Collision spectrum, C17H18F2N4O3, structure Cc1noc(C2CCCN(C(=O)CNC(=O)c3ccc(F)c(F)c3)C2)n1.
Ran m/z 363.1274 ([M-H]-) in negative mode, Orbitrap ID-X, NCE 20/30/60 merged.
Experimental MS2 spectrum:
213.0474 : 100.0
41.9981 : 15.6 (CNO-)
99.0195 : 11.6 (C3H3N2O2-)
113.0204 : 11.6 (C6H3F2-)
137.0715 : 9.2 (C7H9N2O-)
363.1271 : 7.8 (C17H17F2N4O3-)
196.0209 : 5.2
170.0417 : 4.2 (C8H6F2NO-)
96.0450 : 3.4 (C5H6NO-)
122.0481 : 3.1 (C6H6N2O-)
195.0370 : 2.8
152.0312 : 2.1 (C8H4F2N-)
